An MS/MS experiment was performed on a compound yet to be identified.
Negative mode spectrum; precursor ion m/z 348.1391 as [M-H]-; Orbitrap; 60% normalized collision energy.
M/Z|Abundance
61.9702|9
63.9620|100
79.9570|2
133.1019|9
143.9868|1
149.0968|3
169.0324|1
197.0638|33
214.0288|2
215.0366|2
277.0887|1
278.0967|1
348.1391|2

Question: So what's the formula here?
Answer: C17H23N3O3S
Question: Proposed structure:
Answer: Cc1cc(C)c(C)c(S(=O)(=O)Nc2cnn(C3CCOC3)c2)c1C
